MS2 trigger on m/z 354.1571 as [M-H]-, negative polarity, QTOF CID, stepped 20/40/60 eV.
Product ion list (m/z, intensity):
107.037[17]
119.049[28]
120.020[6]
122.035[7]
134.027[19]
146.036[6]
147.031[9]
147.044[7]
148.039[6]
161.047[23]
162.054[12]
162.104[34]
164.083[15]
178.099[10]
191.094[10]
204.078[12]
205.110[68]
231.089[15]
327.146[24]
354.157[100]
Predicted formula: C18H21N5O3. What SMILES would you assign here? CCCN(CC(=O)Nc1ccccc1OC)c1ncnc2onc(C)c12.
